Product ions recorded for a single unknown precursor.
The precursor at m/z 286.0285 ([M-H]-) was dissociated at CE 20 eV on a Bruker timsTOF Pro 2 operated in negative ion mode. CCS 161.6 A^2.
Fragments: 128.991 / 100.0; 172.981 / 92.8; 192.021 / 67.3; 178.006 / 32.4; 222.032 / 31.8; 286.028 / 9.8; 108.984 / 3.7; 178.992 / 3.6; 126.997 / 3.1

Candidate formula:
C12H11ClFNO4
SMILES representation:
O=C(O)C1COCCN1C(=O)c1ccc(Cl)cc1F
